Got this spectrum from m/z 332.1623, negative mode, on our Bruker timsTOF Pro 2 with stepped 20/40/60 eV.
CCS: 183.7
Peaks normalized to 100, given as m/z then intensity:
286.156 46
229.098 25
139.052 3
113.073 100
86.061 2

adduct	[M+HCOO]-
formula	C16H21N3O2
name	2-({[(2,3-dihydro-1H-inden-5-yl)methyl]carbamoyl}amino)-N-(prop-2-en-1-yl)acetamide
smiles	C=CCNC(=O)CNC(=O)NCc1ccc2c(c1)CCC2
